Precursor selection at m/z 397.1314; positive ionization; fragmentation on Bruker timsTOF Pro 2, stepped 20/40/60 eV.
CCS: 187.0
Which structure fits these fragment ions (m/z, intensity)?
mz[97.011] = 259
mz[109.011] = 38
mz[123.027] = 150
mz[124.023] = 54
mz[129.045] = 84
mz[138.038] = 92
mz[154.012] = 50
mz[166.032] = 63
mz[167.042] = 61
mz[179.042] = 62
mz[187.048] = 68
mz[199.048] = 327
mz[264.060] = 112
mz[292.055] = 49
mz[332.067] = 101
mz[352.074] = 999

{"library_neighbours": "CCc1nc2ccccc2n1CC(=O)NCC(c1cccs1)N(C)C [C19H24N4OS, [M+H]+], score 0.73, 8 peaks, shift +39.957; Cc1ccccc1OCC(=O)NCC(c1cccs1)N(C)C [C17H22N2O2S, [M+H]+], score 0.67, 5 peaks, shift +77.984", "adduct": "[M+H]+", "candidate_formulas": "C13H14F6N8 (-1.1 ppm), C18H19F3N4OS (+2.4 ppm), C12H21FN6O6S (+3.5 ppm); 172 CHNOPSFCl formulas within 10 ppm", "formula": "C18H19F3N4OS", "smiles": "CN(C)C(CNC(=O)Cn1c(C(F)(F)F)nc2ccccc21)c1cccs1"}
